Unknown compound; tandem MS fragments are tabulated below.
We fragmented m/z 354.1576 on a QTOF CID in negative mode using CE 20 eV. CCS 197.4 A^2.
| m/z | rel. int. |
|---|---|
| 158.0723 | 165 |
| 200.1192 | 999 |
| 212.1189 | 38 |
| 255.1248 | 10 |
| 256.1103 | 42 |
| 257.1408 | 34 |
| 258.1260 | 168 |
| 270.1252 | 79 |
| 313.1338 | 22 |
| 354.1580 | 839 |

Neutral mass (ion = [M-H]-): 354.1576 + 1.0073 = 355.1649 Da.
We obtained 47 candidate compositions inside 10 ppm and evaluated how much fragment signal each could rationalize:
C18H21N5O3 +1.2 ppm, 100%
C13H22ClN9O +3.6 ppm, 99%
C16H18FN9 -5.8 ppm, 100%
C18H21N5O3 or C16H18FN9? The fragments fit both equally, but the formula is C18H21N5O3 (+1.2 ppm, RDBE 11).
Sub-formulas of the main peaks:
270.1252 C15H16N3O2-, loss of C3H4N2O
258.1260 C14H16N3O2-, loss of C4H4N2O
256.1103 C14H14N3O2-, loss of C4H6N2O
212.1189 C13H14N3-, loss of C5H6N2O3
200.1192 C12H14N3-, loss of C6H6N2O3
158.0723 C9H8N3-, loss of C9H12N2O3
Everything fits Cc1noc(COCC(=O)Nc2cc(-c3ccccc3)nn2C(C)C)n1, a C18H21N5O3 molecule.
